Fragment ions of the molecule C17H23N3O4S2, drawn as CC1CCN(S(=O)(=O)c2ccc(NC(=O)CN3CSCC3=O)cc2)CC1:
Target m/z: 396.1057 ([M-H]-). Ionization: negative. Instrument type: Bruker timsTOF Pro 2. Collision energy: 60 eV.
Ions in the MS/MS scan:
72.976|69 [C2HOS-], 102.002|22 [C3H4NOS-], 107.038|21, 118.030|100 [C7H4NO-], 134.023|18, 155.004|44 [C6H5NO2S-], 160.064|91, 165.025|15 [C8H7NOS-], 181.989|22, 181.994|32, 234.046|13 [C11H10N2O2S-], 253.099|15
Collision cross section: 200.7
